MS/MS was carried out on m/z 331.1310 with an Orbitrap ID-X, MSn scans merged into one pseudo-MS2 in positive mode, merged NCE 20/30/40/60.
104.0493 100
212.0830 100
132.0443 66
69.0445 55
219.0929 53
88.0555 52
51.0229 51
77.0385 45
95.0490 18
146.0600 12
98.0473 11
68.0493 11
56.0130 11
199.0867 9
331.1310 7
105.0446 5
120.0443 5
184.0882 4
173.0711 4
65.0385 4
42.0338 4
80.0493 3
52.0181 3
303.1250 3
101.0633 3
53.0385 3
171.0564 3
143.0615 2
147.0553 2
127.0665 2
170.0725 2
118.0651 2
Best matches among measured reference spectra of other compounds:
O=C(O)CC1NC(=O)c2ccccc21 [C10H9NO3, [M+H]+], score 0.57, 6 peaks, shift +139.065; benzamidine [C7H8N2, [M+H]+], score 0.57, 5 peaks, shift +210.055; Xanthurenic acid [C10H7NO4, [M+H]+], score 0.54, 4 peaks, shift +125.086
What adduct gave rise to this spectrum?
[M+H]+
Best-fit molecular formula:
C15H15FN6O2
double_bond_equivalents:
11
What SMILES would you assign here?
Cc1noc(C2CC(F)CN2C(=O)Cn2nnc3ccccc32)n1
